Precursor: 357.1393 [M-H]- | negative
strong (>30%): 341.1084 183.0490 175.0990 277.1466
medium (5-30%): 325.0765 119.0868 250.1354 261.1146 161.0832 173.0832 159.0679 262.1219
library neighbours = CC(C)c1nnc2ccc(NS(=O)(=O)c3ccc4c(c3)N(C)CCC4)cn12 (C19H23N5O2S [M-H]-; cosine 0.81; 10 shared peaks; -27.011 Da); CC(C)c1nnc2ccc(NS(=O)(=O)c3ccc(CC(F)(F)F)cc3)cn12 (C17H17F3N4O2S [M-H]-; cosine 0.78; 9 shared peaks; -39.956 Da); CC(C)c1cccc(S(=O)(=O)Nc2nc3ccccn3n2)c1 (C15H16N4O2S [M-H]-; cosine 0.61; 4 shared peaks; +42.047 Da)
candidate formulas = C18H22N4O2S (+0.6 ppm), C13H22F4N4OS (+4.3 ppm), C11H25ClFN6O2P (+4.6 ppm); 75 CHNOPSFCl formulas within 10 ppm
formula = C18H22N4O2S
precursor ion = C18H21N4O2S-
fragments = 341.1084 C17H17N4O2S-, 183.0490 C9H11O2S-, 175.0990 C9H11N4-, 161.0832 C8H9N4-, 119.0868 C9H11-
smiles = CC(C)c1ccc(S(=O)(=O)Nc2ccc3nnc(C(C)C)n3c2)cc1
instrument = Bruker timsTOF Pro 2
collision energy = 60 eV
ccs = 189.3
